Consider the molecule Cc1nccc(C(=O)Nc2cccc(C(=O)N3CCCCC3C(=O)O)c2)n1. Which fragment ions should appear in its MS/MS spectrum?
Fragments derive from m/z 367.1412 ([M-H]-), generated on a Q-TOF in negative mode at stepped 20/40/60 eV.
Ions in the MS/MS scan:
strong (>30%): 201.104 367.141
medium (5-30%): 93.044 321.136 323.151
weak (<5%): 118.040 229.099 295.155
Ion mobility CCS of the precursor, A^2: 198.9
